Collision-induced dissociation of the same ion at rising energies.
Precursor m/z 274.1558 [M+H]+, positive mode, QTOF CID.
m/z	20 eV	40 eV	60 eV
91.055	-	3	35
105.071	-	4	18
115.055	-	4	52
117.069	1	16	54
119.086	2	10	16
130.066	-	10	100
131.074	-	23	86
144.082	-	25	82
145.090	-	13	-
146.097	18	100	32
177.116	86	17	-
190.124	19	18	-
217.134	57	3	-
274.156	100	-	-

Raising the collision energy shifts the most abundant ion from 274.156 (C15H20N3O2+) to 130.066 (C9H8N+).
FORMULA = C15H19N3O2
NAME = 4-[(4-methyl-1,2,5-oxadiazol-3-yl)methyl]-2-(2-methylphenyl)morpholine
SMILES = Cc1ccccc1C1CN(Cc2nonc2C)CCO1
